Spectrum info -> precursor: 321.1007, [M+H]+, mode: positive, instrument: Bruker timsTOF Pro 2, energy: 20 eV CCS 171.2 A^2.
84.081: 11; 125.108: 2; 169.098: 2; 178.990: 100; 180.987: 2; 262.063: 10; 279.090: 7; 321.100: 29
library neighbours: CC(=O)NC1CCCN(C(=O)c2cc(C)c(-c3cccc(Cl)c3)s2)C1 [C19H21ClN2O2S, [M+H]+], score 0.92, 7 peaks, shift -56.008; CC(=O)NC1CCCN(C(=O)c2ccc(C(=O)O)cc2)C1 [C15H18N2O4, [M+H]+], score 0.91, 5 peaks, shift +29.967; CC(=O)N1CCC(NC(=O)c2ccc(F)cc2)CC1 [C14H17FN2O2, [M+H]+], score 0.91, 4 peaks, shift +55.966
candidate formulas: C16H17ClN2O3 (+2.0 ppm), C12H18F2N4S2 (-2.1 ppm), C11H18Cl2N6O (+4.7 ppm), C8H22Cl2N6OS (-5.8 ppm), C17H20O2S2 (+9.2 ppm); 75 CHNOPSFCl formulas within 10 ppm
formula: C16H17ClN2O3
diagnostic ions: 84.081 = tetrahydropyridinium (piperidine type)
smiles: CC(=O)NC1CCN(C(=O)c2c(Cl)oc3ccccc23)CC1
name: N-[1-(2-chloro-1-benzofuran-3-carbonyl)piperidin-4-yl]acetamide
